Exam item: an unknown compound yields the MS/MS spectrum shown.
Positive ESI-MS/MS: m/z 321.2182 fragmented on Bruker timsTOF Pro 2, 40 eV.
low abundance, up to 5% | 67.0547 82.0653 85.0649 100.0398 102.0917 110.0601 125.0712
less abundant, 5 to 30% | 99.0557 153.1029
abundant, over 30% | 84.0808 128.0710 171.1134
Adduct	[M+H]+
Formula	C18H28N2O3
Smiles	O=C(NCCOc1ccccc1C(C)(C)C)N1CCC(O)CC1
